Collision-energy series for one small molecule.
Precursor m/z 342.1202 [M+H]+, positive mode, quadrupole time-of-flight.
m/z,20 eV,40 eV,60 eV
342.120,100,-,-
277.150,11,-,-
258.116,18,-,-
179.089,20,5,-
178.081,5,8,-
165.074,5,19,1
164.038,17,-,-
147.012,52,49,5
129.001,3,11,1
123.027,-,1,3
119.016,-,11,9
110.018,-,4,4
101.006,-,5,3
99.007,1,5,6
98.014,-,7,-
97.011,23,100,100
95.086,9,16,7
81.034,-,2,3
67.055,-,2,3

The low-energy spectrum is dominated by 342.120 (C16H24NO3S2+), the high-energy spectrum by 97.011 (C5H5S+).
FRAGMENTS	277.150 C16H23NOS+; 258.116 C12H20NO3S+; 179.089 C11H15S+; 165.074 C10H13S+; 164.038 C5H10NO3S+; 147.012 C5H7O3S+; 129.001 C5H5O2S+; 119.016 C4H7O2S+
FORMULA	C16H23NO3S2
SMILES	O=C(CC1CS(=O)(=O)C1)NCC1(c2cccs2)CCCCC1
